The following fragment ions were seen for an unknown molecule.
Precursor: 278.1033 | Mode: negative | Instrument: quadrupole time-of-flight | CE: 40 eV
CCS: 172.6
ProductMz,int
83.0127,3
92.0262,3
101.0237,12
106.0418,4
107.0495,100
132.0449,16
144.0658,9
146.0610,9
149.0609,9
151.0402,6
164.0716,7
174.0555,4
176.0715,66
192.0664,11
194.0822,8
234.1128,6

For [M-H]- the neutral molecule weighs 278.1033 + 1.0073 = 279.1106.
Taking C14H17NO5 from the 19 candidates at 10 ppm (-0.3 ppm error, RDBE 7).
Annotated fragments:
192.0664 C10H10NO3-, loss of C4H6O2
176.0715 C10H10NO2-, loss of C4H6O3
149.0609 C9H9O2-, loss of C5H7NO3
144.0658 C6H10NO3-, loss of C8H6O2
132.0449 C8H6NO-, loss of C6H10O4
107.0495 C7H7O-, loss of C7H9NO4
101.0237 C4H5O3-, loss of C10H11NO2
So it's Cc1ccc(C(=O)N2CCOCC2CC(=O)O)c(O)c1, which fits C14H17NO5.
